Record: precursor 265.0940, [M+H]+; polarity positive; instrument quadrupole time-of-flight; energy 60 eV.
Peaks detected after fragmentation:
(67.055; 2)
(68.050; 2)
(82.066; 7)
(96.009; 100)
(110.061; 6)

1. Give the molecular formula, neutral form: C11H12N4O4
2. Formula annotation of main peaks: 110.061 C6H8NO+, 96.009 C4H2NO2+, 82.066 C5H8N+
3. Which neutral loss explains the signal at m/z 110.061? C5H5N3O3
4. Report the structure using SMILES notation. O=C(c1ccon1)N1CCCC(c2n[nH]c(=O)o2)C1
